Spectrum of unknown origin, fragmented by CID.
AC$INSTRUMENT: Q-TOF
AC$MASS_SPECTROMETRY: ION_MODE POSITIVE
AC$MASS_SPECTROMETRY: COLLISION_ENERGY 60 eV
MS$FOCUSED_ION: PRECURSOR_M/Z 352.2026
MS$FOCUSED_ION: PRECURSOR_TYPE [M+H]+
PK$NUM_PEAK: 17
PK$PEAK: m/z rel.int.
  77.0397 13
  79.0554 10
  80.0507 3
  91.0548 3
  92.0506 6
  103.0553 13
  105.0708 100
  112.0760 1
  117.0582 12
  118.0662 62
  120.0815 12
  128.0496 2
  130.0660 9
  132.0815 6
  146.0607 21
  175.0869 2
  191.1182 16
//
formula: C21H25N3O2
smiles: C1(CNC(=O)Cc2ccccc2C)CC(=O)N(CC)C1c1cccnc1
